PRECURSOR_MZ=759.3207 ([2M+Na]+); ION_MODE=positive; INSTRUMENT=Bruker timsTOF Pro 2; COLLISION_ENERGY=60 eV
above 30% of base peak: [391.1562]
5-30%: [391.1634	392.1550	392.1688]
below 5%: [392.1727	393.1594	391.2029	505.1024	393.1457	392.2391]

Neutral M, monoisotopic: 368.1671. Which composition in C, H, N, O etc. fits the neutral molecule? C20H24N4OS. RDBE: 11.
